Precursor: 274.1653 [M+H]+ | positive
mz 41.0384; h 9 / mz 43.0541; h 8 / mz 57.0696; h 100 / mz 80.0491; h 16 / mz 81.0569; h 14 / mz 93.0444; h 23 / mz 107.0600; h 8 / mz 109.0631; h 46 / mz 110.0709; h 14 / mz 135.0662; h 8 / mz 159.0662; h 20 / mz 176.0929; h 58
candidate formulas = C9H19F4N5 (+1.3 ppm), C13H23NO5 (+1.5 ppm), C14H27NS2 (-1.7 ppm), C14H19N5O (-3.4 ppm); 5 CHNOPSFCl formulas within 5 ppm
formula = C14H19N5O
fragments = 176.0929 C8H10N5+, 159.0662 C8H7N4+, 93.0444 C5H5N2+, 81.0569 C5H7N+, 80.0491 C5H6N+, 57.0696 C4H9+, 43.0541 C3H7+, 41.0384 C3H5+
smiles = Cc1ccc(-n2nccc2NC(=O)CC(C)(C)C)nn1
name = 3,3-dimethyl-N-[1-(6-methylpyridazin-3-yl)-1H-pyrazol-5-yl]butanamide
instrument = Orbitrap ID-X
collision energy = NCE 60
